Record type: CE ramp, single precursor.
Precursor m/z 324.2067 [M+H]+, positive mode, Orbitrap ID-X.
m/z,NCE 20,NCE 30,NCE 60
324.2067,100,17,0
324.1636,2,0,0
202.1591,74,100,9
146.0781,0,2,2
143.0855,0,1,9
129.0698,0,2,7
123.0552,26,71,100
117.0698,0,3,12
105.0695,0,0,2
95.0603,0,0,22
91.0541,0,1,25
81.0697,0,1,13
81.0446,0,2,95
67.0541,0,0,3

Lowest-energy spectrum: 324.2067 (C20H26N3O+) on top. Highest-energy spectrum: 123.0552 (C6H7N2O+) on top.
FRAGMENTS	202.1591 C14H20N+, 123.0552 C6H7N2O+, 117.0698 C9H9+, 95.0603 C5H7N2+, 91.0541 C7H7+, 81.0697 C6H9+, 81.0446 C4H5N2+
FORMULA	C20H25N3O
SMILES	O=C(CCc1ncc[nH]1)N1C2CCC1CC(Cc1ccccc1)C2
